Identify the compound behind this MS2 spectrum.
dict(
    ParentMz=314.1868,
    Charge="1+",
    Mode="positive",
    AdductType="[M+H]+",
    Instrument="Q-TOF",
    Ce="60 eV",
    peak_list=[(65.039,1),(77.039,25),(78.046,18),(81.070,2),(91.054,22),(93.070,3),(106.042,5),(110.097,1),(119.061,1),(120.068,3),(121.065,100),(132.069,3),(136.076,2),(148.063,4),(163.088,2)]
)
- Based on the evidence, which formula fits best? C18H23N3O2
- Molecular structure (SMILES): COc1ccc(Cc2noc(CC3CC4CCC(C3)N4)n2)cc1
